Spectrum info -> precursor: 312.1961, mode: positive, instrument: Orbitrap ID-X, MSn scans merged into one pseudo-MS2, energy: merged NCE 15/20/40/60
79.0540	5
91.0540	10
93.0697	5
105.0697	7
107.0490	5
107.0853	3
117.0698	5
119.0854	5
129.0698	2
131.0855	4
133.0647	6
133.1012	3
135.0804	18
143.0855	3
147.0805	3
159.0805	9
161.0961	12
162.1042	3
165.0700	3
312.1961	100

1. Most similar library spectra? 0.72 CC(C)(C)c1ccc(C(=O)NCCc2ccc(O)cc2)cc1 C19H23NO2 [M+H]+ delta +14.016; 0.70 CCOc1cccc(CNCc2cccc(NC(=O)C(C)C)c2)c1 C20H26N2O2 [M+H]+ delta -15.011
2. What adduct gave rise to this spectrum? [M+H]+
3. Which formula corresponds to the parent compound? C20H25NO2
4. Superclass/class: Steroids and steroid derivatives / Oxosteroids
5. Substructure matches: ketone; alcohol; nitrile; steroid-type tetracycle
6. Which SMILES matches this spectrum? CC12CCC3=C4CCC(=O)C=C4CCC3C1CCC2(O)CC#N
7. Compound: Dienogest
